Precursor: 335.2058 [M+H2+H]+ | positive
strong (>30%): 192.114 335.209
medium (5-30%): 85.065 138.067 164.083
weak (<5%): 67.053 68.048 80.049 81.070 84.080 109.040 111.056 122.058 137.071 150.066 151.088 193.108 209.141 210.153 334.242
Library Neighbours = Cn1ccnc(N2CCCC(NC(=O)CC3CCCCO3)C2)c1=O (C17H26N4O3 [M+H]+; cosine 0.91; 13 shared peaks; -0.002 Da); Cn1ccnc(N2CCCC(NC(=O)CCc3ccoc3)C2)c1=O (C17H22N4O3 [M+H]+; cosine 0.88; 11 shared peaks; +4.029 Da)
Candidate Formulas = C17H27ClF2N2 (-0.6 ppm), C10H21FN10O2 (-1.3 ppm), C15H23F3N4O (+1.4 ppm), C8H20F4N10 (+6.1 ppm), C17H26F2O4 (+8.9 ppm); 29 CHNOPSFCl formulas within 10 ppm
Formula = C15H23F3N4O
Diagnostic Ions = 84.080 = tetrahydropyridinium (piperidine type)
Smiles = FC(F)(F)CN1CCCC(CNC(=O)c2ccn(C(C)C)n2)C1
Instrument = Bruker timsTOF Pro 2
Collision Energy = 20/40/60 eV combined
Ccs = 179.9
